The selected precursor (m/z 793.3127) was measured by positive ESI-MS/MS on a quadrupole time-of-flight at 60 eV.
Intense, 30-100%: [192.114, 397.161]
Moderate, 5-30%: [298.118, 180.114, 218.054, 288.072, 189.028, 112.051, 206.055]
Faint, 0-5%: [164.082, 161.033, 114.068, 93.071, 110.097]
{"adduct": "[2M+H]+", "formula": "C17H19F3N6O2", "fragments": "180.114 C9H14N3O+, 164.082 C8H10N3O+, 112.051 C4H6N3O+", "smiles": "FC(F)(F)c1cc(C)nc(C(=O)N2CCC(C3CC3)C2c2n[nH]c(=O)n2C)n1"}
